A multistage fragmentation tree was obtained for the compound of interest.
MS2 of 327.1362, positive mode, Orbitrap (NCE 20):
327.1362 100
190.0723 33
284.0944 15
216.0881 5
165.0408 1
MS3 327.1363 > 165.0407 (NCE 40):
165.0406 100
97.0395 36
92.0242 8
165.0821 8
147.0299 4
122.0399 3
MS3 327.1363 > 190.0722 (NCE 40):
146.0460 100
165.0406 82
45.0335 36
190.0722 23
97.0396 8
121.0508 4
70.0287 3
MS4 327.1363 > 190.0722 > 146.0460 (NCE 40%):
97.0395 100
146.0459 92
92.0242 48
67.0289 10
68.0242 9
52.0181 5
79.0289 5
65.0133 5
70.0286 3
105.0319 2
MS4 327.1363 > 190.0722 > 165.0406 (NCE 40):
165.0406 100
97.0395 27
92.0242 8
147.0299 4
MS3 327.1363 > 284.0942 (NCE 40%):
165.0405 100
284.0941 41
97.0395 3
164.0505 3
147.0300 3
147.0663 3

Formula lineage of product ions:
C16H16FN6O+ -(C8H8FN)-> C8H8N5O+ -(C2H4O)-> C6H4N5+
C16H16FN6O+ -(C2H5N)-> C14H11FN5O+
adduct: [M+H]+
formula: C16H15FN6O
smiles: O=C(c1nc2ncccn2n1)N1CCN(c2ccc(F)cc2)CC1
